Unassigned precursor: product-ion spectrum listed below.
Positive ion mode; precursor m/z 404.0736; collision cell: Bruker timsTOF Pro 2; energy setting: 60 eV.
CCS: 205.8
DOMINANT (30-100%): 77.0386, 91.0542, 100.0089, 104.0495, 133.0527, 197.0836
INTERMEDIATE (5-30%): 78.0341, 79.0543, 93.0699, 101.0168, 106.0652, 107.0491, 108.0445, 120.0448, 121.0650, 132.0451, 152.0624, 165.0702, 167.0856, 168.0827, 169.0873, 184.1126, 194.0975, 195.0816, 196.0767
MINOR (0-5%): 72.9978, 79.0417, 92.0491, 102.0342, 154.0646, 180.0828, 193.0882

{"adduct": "[M+H]+", "precursor_ion": "C18H18N3O4S2+", "formula": "C18H17N3O4S2", "groups": "amide; aniline nitrogen; sulfonamide; benzene ring; thiazole", "smiles": "Cc1ccc(OCC(=O)Nc2ccc(S(=O)(=O)Nc3nccs3)cc2)cc1", "name": "2-(4-methylphenoxy)-N-{4-[(1,3-thiazol-2-yl)sulfamoyl]phenyl}acetamide"}
